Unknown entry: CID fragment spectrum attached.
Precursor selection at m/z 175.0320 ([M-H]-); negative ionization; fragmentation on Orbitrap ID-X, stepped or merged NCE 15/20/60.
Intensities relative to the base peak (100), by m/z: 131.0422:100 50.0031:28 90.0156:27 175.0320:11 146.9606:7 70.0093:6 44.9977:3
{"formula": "C6H6F2N2O2", "smiles": "Cc1cc(C(=O)O)n(C(F)F)n1"}
